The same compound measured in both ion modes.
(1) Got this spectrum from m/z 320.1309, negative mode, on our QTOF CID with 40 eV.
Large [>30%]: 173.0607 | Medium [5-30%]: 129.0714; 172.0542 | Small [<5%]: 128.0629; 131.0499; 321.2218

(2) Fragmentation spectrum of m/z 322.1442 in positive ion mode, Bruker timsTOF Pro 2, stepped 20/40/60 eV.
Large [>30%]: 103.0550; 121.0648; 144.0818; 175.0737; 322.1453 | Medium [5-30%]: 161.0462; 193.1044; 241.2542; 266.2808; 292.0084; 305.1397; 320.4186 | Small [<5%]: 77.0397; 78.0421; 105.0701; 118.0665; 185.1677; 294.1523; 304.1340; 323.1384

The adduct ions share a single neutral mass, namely 321.1382 from 320.1309 as [M-H]-; 321.1369 from 322.1442 as [M+H]+.
{"formula": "C20H19NO3", "fragments": "from the [M+H]+ precursor, 103.0550 C8H7+", "smiles": "Cc1ccc(C)c(NC(=O)c2cc(=O)c3cc(C)cc(C)c3o2)c1"}
